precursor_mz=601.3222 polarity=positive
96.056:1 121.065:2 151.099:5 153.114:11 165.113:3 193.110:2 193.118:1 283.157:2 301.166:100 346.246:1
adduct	[2M+H]+
formula	C16H20N4O2
fragments	301.166 C16H21N4O2+; 165.113 C8H13N4+; 153.114 C7H13N4+; 151.099 C7H11N4+
smiles	Cc1ccc(OCC(=O)N2CCC(c3nnc[nH]3)CC2)cc1
name	2-(4-methylphenoxy)-1-[4-(4H-1,2,4-triazol-3-yl)piperidin-1-yl]ethan-1-one
instrument	Bruker timsTOF Pro 2
collision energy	20/40/60 eV combined
ccs	247.4
